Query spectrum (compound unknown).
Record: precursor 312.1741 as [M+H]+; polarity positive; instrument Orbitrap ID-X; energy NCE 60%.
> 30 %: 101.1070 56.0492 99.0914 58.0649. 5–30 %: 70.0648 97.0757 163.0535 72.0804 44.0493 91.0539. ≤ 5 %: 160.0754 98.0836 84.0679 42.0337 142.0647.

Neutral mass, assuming [M+H]+: 312.1741 - 1.0073 = 311.1668 Da.
Accurate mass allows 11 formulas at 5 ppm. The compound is C15H25N3O2S (+0.2 ppm, 5 rings plus double bonds).
Top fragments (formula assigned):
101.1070 C5H13N2+, loss of C10H13NO2S
99.0914 C5H11N2+, loss of C10H15NO2S
70.0648 C4H8N+, loss of C11H18N2O2S
58.0649 C3H8N+, loss of C12H18N2O2S
56.0492 C3H6N+, loss of C12H20N2O2S
Which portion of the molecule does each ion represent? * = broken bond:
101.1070 *N1CCN(C)CC1
99.0914 *N1CCN(C)CC1
Answer: C15H25N3O2S, CCC(CNS(=O)(=O)N1CCN(C)CC1)c1ccccc1
